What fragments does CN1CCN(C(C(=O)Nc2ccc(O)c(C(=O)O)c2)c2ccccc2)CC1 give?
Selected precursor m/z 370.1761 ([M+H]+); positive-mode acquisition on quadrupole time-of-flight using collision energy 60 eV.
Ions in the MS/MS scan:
strong (>30%): 91.055 [C7H7+] 153.070 167.074 [C12H9N+] 168.081 [C12H10N+] 180.081 [C13H10N+] 196.077 [C13H10NO+] 224.072 [C14H10NO2+]
medium (5-30%): 98.085 [C5H10N2+] 101.108 [C5H13N2+] 134.024 [C7H4NO2+] 141.071 [C11H9+] 146.024 [C8H4NO2+] 146.097 [C10H12N+] 148.040 [C8H6NO2+] 152.063 181.066
